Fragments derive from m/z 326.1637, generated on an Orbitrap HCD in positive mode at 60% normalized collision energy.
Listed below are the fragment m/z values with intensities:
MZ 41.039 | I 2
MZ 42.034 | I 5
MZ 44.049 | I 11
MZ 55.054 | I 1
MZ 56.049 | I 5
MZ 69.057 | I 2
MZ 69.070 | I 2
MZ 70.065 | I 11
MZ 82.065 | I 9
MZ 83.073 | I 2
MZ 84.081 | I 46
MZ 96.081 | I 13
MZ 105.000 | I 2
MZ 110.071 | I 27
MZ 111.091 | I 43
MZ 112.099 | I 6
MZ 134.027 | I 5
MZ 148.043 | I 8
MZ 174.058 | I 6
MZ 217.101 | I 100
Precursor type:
[M+H]+
Give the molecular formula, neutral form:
C14H23N5O2S
2D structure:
C(c1nnc2n1CCC2)N1CCCC(NS(=O)(=O)C2CC2)C1
